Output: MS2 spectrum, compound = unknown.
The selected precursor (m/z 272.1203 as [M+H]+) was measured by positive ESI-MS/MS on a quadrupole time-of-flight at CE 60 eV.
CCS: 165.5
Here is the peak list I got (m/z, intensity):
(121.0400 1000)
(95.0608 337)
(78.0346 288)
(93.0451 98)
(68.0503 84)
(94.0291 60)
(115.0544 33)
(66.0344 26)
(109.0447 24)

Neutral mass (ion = [M+H]+): 272.1203 - 1.0073 = 271.1130 Da.
Mass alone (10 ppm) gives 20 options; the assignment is C15H14FN3O, error +3.4 ppm, RDBE 10.
Subformula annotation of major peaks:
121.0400 C6H5N2O+, loss of C9H10FN
115.0544 C9H7+, loss of C6H8FN3O
95.0608 C5H7N2+, loss of C10H8FNO
93.0451 C5H5N2+, loss of C10H10FNO
68.0503 C4H6N+, loss of C11H9FN2O
Rough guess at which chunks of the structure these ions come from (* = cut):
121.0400 *C(=O)Nc1cccnc1
115.0544 *c1cccc(C2(*)CC2)c1
95.0608 *Nc1cccnc1
93.0451 *Nc1cccnc1
Note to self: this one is O=C(Nc1cccnc1)NC1(c2cccc(F)c2)CC1, C15H14FN3O.
